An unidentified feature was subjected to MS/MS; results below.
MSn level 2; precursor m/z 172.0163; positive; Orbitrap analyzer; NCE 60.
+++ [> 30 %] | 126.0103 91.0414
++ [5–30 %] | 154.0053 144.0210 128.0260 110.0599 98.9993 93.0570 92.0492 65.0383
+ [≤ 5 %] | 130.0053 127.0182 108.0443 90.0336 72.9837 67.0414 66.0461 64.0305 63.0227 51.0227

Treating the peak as [M+H]+ leaves a neutral of 172.0163 - 1.0073 = 171.0090 Da.
Formula: C7H6ClNO2, +1.9 ppm, RDBE 5 (one of 3 candidates at 5 ppm).
Fragments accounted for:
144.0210 C6H7ClNO+, loss of carbon monoxide (CO)
126.0103 C6H5ClN+, loss of formic acid (or H2O + CO) (CH2O2)
93.0570 C6H7N+, loss of CClO2
92.0492 C6H6N+, loss of CHClO2
91.0414 C6H5N+, loss of CH2ClO2
Answer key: 5-Chloro-4-methylnicotinic acid (C7H6ClNO2); SMILES Cc1c(Cl)cncc1C(=O)O
